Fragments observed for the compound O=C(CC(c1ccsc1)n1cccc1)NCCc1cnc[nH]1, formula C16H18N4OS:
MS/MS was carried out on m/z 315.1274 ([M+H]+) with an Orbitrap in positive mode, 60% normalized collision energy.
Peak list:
68.049 0.06
95.060 1.00
109.010 0.06
112.086 0.08
137.005 0.20
138.066 0.29
162.037 0.04
